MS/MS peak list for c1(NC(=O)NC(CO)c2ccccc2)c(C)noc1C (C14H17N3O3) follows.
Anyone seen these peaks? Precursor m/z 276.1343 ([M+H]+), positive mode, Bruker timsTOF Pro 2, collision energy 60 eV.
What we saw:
         m/z        Abund
=========================
      72.044        0.041
      77.039        0.952
      79.054        0.058
      91.054        0.140
     102.046        0.076
     103.055        1.000
